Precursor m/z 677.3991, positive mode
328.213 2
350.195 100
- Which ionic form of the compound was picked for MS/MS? [2M+Na]+
- Anyone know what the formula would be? C17H29NO5
- Which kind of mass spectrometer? Bruker timsTOF Pro 2
- Which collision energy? 60 eV
- Collision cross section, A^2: 259.0
